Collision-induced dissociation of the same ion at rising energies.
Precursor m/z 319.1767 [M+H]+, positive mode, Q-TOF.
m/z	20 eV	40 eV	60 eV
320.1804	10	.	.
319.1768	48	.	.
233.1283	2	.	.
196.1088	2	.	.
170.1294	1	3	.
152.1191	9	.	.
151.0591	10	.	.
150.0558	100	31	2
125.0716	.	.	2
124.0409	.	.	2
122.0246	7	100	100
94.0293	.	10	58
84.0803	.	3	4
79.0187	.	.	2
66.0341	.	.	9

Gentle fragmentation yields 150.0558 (C8H8NO2+) as the main ion, while stronger fragmentation makes 122.0246 (C6H4NO2+) the main ion.
{"fragments": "150.0558 C8H8NO2+; 122.0246 C6H4NO2+; 94.0293 C5H4NO+", "formula": "C16H22N4O3", "smiles": "CCOc1ccc(C(=O)N2CCC(N3CCNC3=O)CC2)cn1"}
